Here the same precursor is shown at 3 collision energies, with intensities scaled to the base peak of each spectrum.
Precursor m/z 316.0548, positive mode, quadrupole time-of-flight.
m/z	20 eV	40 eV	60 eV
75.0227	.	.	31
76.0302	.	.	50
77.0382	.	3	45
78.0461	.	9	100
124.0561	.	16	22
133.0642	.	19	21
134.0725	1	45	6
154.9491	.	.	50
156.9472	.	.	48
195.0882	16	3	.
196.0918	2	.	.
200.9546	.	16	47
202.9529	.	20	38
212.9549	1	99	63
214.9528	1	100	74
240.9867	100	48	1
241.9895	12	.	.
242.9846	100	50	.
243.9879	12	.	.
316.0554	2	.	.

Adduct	[M+H]+
Fragments	240.9867 C10H10BrO2+; 212.9549 C8H6BrO2+; 200.9546 C7H6BrO2+; 195.0882 C10H13NO3+; 154.9491 C6H4Br+; 134.0725 C9H10O+; 133.0642 C9H9O+; 77.0382 C6H5+
Formula	C13H18BrNO3
Smiles	c1(Br)cc(CNC(C)CO)cc2c1OCCCO2
